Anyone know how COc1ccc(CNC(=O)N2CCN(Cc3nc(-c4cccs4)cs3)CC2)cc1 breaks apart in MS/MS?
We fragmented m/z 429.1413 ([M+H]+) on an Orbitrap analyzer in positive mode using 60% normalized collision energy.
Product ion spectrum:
- TALL: 99.091 121.065
- MEDIUM: 56.049 70.065 179.994
- SHORT: 44.049 84.068 139.975
